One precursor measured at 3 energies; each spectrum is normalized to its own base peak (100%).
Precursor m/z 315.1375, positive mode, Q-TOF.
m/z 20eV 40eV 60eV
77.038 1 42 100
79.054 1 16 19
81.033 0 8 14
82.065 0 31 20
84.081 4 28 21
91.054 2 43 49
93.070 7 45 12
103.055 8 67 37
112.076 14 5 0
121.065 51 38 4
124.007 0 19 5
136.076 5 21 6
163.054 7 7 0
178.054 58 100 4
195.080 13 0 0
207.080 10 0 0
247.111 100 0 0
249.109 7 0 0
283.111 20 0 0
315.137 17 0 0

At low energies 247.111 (C10H19N2O3S+) dominates the spectrum; 77.038 (C6H5+) does so at high energies.
What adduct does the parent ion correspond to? [M+H]+
MS2 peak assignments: 283.111 C13H19N2O3S+, 247.111 C10H19N2O3S+, 195.080 C6H15N2O3S+, 178.054 C6H12NO3S+, 136.076 C8H10NO+, 121.065 C8H9O+, 112.076 C6H10NO+, 103.055 C8H7+
Which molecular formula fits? C14H22N2O4S
SMILES: COC1CCCN(S(=O)(=O)N2CCCC2c2ccco2)C1
